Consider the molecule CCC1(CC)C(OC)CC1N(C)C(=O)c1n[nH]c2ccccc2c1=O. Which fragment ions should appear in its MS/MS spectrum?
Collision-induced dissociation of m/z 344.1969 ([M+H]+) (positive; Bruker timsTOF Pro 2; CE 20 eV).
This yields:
99.0805 7
109.1014 25
141.1280 17
173.0350 7
186.0666 8
204.0775 100
312.1712 8
344.1971 73
